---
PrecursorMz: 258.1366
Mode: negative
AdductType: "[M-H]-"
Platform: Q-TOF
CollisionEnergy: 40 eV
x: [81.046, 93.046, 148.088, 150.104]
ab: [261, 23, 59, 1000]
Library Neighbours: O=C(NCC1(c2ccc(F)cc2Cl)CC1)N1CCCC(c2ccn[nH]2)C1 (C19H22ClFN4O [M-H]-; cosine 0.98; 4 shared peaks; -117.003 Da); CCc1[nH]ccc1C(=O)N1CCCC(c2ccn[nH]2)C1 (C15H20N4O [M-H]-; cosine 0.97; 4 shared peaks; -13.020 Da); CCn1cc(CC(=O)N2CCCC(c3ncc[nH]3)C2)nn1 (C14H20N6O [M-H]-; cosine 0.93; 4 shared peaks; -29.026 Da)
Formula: C13H17N5O
Smiles: [nH]1ncc(C(=O)N2CCCC(c3ccn[nH]3)C2)c1C
